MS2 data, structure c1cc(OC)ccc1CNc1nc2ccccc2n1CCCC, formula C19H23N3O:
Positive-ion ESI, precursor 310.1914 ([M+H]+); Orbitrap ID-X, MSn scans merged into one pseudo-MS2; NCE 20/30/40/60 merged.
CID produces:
51.0229, 7; 52.0307, 5; 53.0385, 2; 65.0385, 5; 77.0384, 11; 78.0463, 48; 91.0541, 15; 95.0490, 13; 105.0446, 3; 106.0412, 4; 121.0646, 100; 310.1915, 19
